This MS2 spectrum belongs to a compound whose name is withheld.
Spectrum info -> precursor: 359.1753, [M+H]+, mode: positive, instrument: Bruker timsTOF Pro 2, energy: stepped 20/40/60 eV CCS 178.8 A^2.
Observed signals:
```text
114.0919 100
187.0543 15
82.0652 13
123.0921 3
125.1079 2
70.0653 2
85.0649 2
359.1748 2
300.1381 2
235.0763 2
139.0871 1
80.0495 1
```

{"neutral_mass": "358.1675", "precursor_ion": "C15H27N4O4S+", "fragments": "114.0919 C6H12NO+; 82.0652 C5H8N+", "formula": "C15H26N4O4S", "rdbe": "5", "groups": "amide; methoxy; sulfonamide; pyrrolidine; pyrazole", "smiles": "CCn1nc(C)c(S(=O)(=O)N2CCCC2(COC)C(=O)NC)c1C"}
